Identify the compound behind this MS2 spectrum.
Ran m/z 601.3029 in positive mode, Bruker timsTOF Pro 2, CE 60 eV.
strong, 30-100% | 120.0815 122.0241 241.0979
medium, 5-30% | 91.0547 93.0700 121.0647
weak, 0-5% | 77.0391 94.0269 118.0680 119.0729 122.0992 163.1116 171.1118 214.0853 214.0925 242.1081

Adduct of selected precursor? [2M+H]+
Neutral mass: 300.1474
The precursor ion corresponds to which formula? C34H41N4O6+
Fragment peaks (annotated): 241.0979 C14H13N2O2+; 122.0241 C6H4NO2+; 121.0647 C8H9O+; 120.0815 C8H10N+; 93.0700 C7H9+
Q: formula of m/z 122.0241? C6H4NO2+
Telltale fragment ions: 91.0547 = benzyl/tropylium
What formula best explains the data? C17H20N2O3
Sum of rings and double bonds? 9
Can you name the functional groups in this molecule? amide, phenol, benzene ring, pyridine
Which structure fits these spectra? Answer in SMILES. c1nc(O)ccc1C(=O)NCc1ccc(COC(C)C)cc1
